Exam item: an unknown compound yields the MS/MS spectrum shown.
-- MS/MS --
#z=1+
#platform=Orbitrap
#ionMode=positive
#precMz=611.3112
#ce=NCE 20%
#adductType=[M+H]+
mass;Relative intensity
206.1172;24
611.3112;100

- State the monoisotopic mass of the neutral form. 610.3043
- What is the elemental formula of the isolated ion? C37H43N2O6+
- Write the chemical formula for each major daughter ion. 206.1172 C12H16NO2+
- Give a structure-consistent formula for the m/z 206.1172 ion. C12H16NO2+
- What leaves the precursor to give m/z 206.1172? C25H27NO4
- Molecular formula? C37H42N2O6
- Unsaturation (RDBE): 18
- What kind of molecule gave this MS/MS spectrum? Isoquinolines and derivatives / Benzylisoquinolines
- Detected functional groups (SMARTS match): phenol; methoxy; tertiary amine; benzene ring
- Structural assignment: COc1cc2c(cc1OC)C(Cc1ccc(O)c(Oc3cc4c(cc3OC)CCN(C)C4Cc3ccc(O)cc3)c1)N(C)CC2
- Identify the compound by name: Liensinine
- Genus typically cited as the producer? Nelumbo
